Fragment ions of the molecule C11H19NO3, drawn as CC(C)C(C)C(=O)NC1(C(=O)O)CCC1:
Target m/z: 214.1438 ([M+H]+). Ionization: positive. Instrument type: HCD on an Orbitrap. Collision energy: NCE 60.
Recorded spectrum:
41.0384 65 (C3H5+) / 42.0337 18 (C2H4N+) / 43.0541 100 (C3H7+) / 53.0384 3 (C4H5+) / 55.0540 4 (C4H7+) / 56.0492 3 (C3H6N+) / 70.0648 91 (C4H8N+) / 71.0852 37 (C5H11+)
